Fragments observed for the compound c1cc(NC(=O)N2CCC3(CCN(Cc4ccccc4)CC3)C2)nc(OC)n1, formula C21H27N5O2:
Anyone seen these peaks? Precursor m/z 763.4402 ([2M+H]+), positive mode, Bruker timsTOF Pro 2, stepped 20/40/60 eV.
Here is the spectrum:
|Mass|norm. int. [%]|assignment|
|:-:|:-:|:-:|
|382.2246|100|C21H28N5O2+|
|257.1632|39|C16H21N2O+|
|231.1880|30||
|152.0464|9|C6H6N3O2+|
